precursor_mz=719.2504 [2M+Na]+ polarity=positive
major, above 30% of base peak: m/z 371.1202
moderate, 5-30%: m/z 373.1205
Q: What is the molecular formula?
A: C18H21FN2O2S
Q: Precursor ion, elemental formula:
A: C36H42F2N4NaO4S2+
Q: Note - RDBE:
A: 9
Q: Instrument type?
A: Bruker timsTOF Pro 2
Q: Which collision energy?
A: 20/40/60 eV combined
Q: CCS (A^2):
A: 240.2
